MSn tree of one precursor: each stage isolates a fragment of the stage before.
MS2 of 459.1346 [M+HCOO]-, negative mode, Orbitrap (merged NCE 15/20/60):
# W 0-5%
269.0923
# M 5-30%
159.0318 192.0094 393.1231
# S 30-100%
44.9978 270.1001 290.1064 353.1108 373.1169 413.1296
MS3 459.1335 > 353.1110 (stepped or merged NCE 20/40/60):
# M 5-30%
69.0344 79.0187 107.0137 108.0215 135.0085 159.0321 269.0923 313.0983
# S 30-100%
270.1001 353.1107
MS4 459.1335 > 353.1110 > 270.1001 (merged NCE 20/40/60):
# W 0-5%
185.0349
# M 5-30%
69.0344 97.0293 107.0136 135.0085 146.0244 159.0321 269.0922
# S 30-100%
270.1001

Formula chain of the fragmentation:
C18H21F6N2O5- -(CH5F3O2)-> C17H16F3N2O3-
Formula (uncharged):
C17H20F6N2O3
Assigned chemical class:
Benzenoids > Benzene and substituted derivatives > Benzoic acids and derivatives
Deduced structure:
O=C(NCC1CCCCN1)c1cc(OCC(F)(F)F)ccc1OCC(F)(F)F
Q: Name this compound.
flecainide
